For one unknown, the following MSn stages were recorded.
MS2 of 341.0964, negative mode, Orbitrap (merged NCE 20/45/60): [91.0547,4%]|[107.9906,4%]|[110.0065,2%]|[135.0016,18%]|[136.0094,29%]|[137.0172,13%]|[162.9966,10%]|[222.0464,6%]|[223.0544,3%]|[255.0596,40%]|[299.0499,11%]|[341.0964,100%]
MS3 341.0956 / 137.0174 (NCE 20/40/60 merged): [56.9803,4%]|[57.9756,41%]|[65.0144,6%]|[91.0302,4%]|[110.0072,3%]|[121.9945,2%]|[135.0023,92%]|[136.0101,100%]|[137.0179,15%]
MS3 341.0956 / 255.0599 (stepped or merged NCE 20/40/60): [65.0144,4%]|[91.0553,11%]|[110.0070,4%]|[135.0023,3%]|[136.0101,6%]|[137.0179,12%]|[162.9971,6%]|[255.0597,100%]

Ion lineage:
C18H17N2O3S-, minus C12H12O3 gives C6H5N2S-
1. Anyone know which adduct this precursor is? [M-H]-
2. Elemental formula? C18H18N2O3S
3. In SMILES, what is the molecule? CC1=C(C(=O)OCc2ccccc2)C(c2ccsc2)NC(=O)N1C
